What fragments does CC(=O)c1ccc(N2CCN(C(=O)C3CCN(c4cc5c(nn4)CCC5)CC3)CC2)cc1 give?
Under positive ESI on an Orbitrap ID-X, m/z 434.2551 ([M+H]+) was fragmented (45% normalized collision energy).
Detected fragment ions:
strong (>30%): 230.1290 [C13H16N3O+] 202.1338 [C12H16N3+] 434.2554 [C25H32N5O2+]
medium (5-30%): 148.0868 [C8H10N3+] 165.0768
